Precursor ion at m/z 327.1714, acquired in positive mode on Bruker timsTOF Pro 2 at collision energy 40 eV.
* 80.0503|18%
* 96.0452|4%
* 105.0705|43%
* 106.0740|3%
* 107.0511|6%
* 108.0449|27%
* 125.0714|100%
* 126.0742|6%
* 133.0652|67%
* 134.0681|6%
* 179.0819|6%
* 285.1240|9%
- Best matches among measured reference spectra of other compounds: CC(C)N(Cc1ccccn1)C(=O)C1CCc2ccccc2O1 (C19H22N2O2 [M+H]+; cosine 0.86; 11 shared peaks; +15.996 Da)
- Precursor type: [M+H]+
- Exact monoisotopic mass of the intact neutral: 326.1630
- Formulas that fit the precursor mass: C17H27O4P (-1.8 ppm), C19H22N2O3 (+3.3 ppm), C10H27N6O2PS (-3.9 ppm), C16H26N2O3S (-7.0 ppm); 39 CHNOPSFCl formulas within 10 ppm
- What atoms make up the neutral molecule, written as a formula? C19H22N2O3
- Assign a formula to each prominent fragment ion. 133.0652 C9H9O+, 125.0714 C6H9N2O+, 108.0449 C6H6NO+, 105.0705 C8H9+, 80.0503 C5H6N+
- Structure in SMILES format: c1ccc2c(c1)OCC(C(=O)NCc1ccnc(OCCC)c1)C2
